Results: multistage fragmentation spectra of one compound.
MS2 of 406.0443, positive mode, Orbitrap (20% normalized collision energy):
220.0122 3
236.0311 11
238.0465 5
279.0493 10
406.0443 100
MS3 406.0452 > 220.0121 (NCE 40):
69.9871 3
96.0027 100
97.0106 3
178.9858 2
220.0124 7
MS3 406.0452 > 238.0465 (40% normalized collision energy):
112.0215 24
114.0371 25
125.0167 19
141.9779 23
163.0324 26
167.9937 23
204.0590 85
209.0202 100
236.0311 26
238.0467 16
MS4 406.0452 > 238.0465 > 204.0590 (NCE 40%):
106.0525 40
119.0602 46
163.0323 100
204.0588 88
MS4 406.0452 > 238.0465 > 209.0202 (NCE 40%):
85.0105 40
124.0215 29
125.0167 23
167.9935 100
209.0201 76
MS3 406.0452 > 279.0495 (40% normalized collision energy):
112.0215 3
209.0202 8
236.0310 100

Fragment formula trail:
C18H17ClN3O2S2+ -(C8H9ClNO2)-> C10H8N2S2+
C18H17ClN3O2S2+ -(C8H5ClO2)-> C10H12N3S2+ -(H2S)-> C10H10N3S+
C18H17ClN3O2S2+ -(C8H5ClO2)-> C10H12N3S2+ -(CH3N)-> C9H9N2S2+
Which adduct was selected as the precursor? [M+H]+
Write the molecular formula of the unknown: C18H16ClN3O2S2
Compound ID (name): GNF-Pf-2618
Connectivity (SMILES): Cc1nc(-c2nc3c(s2)CN(C(=O)COc2ccc(Cl)cc2)CC3)cs1
